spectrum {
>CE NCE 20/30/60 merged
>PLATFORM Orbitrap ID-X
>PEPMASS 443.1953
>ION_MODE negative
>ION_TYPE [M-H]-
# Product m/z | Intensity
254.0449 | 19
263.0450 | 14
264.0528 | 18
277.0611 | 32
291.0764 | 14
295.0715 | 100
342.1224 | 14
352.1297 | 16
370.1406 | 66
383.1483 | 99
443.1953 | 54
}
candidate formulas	C12H26F6N8O3 (-1.4 ppm), C17H34FN2O8P (-2.5 ppm), C21H29N6O3P (-2.9 ppm), C22H28N4O6 (+3.8 ppm), C19H38ClFN2O2S2 (-4.8 ppm); 79 CHNOPSFCl formulas within 5 ppm
formula	C22H28N4O6
fragments	370.1406 C19H20N3O5-; 352.1297 C19H18N3O4-; 295.0715 C16H11N2O4-; 277.0611 C16H9N2O3-; 254.0449 C14H8NO4-
groups	ketone; phenol; alcohol; secondary amine; aniline nitrogen; benzene ring
smiles	O=C1c2c(O)ccc(O)c2C(=O)c2c(NCCNCCO)ccc(NCCNCCO)c21
name	mitoxantrone
